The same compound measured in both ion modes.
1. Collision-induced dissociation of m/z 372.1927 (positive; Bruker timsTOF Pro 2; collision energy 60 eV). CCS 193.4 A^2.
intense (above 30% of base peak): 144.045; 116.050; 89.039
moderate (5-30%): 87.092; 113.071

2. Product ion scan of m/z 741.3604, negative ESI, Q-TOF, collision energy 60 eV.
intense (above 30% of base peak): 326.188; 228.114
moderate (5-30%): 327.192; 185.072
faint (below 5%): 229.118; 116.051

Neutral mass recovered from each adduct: 371.1854 from 372.1927 as [M+H]+, 371.1838 from 741.3604 as [2M-H]-.
{"formula": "C20H25N3O4", "fragments": "from the [2M-H]- precursor, 326.188 C19H24N3O2-; 228.114 C13H14N3O-; 185.072 C11H9N2O-", "smiles": "CC(C)(C)C(C(=O)O)C(=O)N1CCN(C(=O)c2cc3ccccc3[nH]2)CC1", "name": "2-[4-(1H-indole-2-carbonyl)piperazine-1-carbonyl]-3,3-dimethylbutanoic acid"}
